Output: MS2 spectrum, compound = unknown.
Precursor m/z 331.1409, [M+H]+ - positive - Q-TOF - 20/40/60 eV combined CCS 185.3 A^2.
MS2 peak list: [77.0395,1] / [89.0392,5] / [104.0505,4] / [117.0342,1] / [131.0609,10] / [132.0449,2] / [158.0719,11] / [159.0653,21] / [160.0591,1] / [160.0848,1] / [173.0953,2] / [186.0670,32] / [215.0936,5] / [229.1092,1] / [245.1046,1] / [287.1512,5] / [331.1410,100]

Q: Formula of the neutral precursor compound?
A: C16H18N4O4
Q: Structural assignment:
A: C(C(=O)O)C1CN(C(=O)c2ccc(-n3cncn3)cc2C)CCO1
